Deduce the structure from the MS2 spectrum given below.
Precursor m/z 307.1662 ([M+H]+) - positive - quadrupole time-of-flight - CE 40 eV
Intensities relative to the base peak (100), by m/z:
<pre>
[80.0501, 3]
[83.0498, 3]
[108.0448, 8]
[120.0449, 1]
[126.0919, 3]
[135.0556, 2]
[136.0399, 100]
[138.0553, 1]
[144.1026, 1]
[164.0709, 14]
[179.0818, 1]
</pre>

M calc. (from [M+H]+): 307.1662 - 1.0073 = 306.1589 Da
There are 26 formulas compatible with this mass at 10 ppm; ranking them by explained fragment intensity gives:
C16H22N2O4 +3.2 ppm, 99%
C14H19FN6O -4.9 ppm, 15%
C9H19FN8O3 +8.2 ppm, 15%
C11H20F2N6O2 -8.7 ppm, 15%
m/z 144.1026 cannot arise from C14H19FN6O, but from C16H22N2O4 it is readily C7H14NO2+.
Formula C16H22N2O4 matches the most product ion signal (+3.2 ppm, 7 rings plus double bonds).
Proposed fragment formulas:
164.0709 C9H10NO2+, loss of C7H13NO2
136.0399 C7H6NO2+, loss of C9H17NO2
108.0448 C6H6NO+, loss of C10H17NO3
80.0501 C5H6N+, loss of C11H17NO4
Annotated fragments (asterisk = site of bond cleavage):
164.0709 *C(=O)c1ccc(C)nc1OCC
136.0399 *Oc1nc(C)ccc1C(*)=O
108.0448 *Oc1nc(C)ccc1*
The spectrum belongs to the C16H22N2O4 compound CCOc1nc(C)ccc1C(=O)N1CCOCC12CCOC2.
